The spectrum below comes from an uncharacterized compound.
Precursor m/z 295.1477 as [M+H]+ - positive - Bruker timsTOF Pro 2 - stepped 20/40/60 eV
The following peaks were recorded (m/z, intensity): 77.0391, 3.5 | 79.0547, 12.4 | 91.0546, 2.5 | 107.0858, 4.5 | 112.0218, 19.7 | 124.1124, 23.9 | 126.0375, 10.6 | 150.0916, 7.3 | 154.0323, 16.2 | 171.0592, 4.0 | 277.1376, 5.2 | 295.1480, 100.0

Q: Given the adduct [M+H]+, what is the neutral mass? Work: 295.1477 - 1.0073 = 294.1404 Da.
26 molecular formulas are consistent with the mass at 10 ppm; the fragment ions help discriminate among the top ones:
C15H22N2O2S +0.8 ppm, 100%
C10H23ClN6S +3.7 ppm, 68%
C8H19FN8OS +6.0 ppm, 95%
C13H21F3N2S +9.1 ppm, 70%
C11H18N8S +9.9 ppm, 70%
Note: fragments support C15H22N2O2S best. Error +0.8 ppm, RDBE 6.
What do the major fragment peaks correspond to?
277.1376 C15H21N2OS+, loss of water (H2O)
171.0592 C7H11N2OS+, loss of C8H12O
154.0323 C7H8NOS+, loss of C8H15NO
150.0916 C9H12NO+, loss of C6H11NOS
126.0375 C6H8NS+, loss of C9H15NO2
124.1124 C8H14N+, loss of C7H9NO2S
112.0218 C5H6NS+, loss of C10H17NO2
107.0858 C8H11+, loss of C7H12N2O2S
79.0547 C6H7+, loss of C9H16N2O2S
Parts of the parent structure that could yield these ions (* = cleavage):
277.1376 *C1CCN(C(=O)CCc2scnc2C)C12CCCC2
171.0592 *N(*)C(=O)CCc1scnc1C
154.0323 *C(=O)CCc1scnc1C
150.0916 *C(=O)N1CCC(*)C12CCCC2
Everything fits Cc1ncsc1CCC(=O)N1CCC(O)C12CCCC2, a C15H22N2O2S molecule.
